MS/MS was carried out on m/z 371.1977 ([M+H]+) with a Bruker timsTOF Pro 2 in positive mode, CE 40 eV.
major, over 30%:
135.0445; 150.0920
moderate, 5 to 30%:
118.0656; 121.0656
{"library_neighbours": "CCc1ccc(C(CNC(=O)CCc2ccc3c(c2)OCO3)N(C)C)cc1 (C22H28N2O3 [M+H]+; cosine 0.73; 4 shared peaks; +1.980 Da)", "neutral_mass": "370.1893", "formula": "C21H26N2O4", "fragments": "150.0920 C9H12NO+, 135.0445 C8H7O2+, 121.0656 C8H9O+, 118.0656 C8H8N+", "groups": "amide, methoxy, tertiary amine, benzene ring", "smiles": "COc1ccc(C(CNC(=O)CCc2ccc3c(c2)OCO3)N(C)C)cc1"}
